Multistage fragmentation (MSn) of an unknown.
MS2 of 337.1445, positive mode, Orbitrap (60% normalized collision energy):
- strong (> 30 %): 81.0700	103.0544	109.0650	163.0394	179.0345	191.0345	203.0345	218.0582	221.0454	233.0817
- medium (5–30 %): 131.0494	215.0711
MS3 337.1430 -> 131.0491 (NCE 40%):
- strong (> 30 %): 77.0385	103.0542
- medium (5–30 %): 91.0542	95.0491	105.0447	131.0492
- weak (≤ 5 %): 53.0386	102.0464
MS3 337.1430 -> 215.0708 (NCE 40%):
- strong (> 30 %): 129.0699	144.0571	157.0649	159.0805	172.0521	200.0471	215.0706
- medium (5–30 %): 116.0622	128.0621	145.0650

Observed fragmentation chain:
C21H21O4+ -(C12H14O3)-> C9H7O+
C21H21O4+ -(C8H10O)-> C13H11O3+
adduct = [M+H]+
formula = C21H20O4
smiles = COc1cc2c(c3c1C(=O)CC(c1ccccc1)O3)C1C(O2)C1(C)C
